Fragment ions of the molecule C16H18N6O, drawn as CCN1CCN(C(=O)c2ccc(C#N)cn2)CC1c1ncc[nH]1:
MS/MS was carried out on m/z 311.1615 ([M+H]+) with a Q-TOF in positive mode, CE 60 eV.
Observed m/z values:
69.047  4 C3H5N2+
83.061  10 C4H7N2+
97.077  100 C5H9N2+
103.030  4 C6H3N2+
111.092  2 C6H11N2+
112.100  59 C6H12N2+
